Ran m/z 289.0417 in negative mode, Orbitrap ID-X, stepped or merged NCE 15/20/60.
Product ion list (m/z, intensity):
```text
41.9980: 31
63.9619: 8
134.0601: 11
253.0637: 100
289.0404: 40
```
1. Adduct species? [M+Cl]-
2. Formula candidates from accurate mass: C9H16F2N2S2 (0.0 ppm), C10H16ClFO4 (+0.7 ppm), C11H14N2O3S (-0.8 ppm), C9H8F2N6O (-1.8 ppm); 12 CHNOPSFCl formulas within 5 ppm
3. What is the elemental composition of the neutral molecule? C11H14N2O3S
4. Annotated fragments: 63.9619 O2S-; 41.9980 CNO-
5. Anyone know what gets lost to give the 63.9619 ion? C11H14ClN2O
6. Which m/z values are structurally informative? 41.9980 = cyanate
7. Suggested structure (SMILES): Cc1ccc(S(=O)(=O)NC2CC2)cc1C(N)=O
